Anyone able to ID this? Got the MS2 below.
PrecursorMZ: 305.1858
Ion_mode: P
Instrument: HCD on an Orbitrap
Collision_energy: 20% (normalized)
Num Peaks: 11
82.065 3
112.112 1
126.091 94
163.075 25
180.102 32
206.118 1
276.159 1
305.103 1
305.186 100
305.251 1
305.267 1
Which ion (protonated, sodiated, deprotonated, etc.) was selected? [M+H]+. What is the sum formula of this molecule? C17H24N2O3. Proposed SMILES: O=C(CCC1CCNC1)NCCc1ccc2c(c1)OCCO2.
